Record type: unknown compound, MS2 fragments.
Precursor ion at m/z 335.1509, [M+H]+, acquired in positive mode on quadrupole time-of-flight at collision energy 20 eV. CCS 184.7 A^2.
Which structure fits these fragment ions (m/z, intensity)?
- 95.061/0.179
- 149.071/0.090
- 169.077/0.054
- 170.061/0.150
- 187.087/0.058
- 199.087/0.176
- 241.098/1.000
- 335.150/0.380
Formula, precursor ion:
C19H19N4O2+
Interpreted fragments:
241.098 C14H13N2O2+; 199.087 C12H11N2O+; 95.061 C5H7N2+
Molecular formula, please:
C19H18N4O2
Rings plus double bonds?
13
Structure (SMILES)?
Cc1ccc2cccc(C(=O)NCCC(=O)Nc3ccncc3)c2n1
